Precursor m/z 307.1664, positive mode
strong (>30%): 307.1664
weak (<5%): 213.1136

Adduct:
[M+H]+
What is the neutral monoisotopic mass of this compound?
306.1593
Best-fit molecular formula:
C17H18N6
Structure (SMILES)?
c1ccc(N2CC3CCN(c4ccc5nccn5n4)C3C2)nc1
Which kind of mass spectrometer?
Orbitrap ID-X
CE:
NCE 20
